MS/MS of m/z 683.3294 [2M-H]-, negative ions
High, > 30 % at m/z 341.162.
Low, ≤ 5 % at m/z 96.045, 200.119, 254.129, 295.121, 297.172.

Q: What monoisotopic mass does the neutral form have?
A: 342.1692
Q: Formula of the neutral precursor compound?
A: C18H22N4O3
Q: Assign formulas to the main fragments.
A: 341.162 C18H21N4O3-, 297.172 C17H21N4O-, 254.129 C15H16N3O-
Q: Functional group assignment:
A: carboxylic acid; amide; secondary amine; benzene ring; pyrrolidine; pyrazole
Q: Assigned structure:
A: Cc1cc(C)cc(-n2nc(NC(=O)C3CCC(C(=O)O)N3)cc2C)c1
Q: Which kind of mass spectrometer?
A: Bruker timsTOF Pro 2
Q: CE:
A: stepped 20/40/60 eV
Q: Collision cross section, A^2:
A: 259.8
